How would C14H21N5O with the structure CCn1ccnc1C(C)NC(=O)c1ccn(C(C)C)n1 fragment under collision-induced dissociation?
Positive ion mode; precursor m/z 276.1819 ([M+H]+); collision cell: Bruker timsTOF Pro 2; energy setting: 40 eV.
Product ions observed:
major	95.061	123.092
moderate	95.025	108.069	137.072
CCS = 169.8
